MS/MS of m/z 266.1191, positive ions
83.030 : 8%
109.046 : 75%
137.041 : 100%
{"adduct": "[M+H]+", "candidate_formulas": "C14H16FNO3 (+1.5 ppm), C10H15N7S (+3.2 ppm), C14H19NO2S (-6.9 ppm), C7H19N7S2 (-9.5 ppm); 17 CHNOPSFCl formulas within 10 ppm", "formula": "C14H16FNO3", "fragments": "137.041 C8H6FO+; 109.046 C7H6F+", "smiles": "C1CC1CN(CC(=O)O)C(=O)c1ccc(C)c(F)c1", "name": "2-[N-(cyclopropylmethyl)-1-(3-fluoro-4-methylphenyl)formamido]acetic acid", "instrument": "Bruker timsTOF Pro 2", "collision_energy": "40 eV", "ccs": "157.9"}
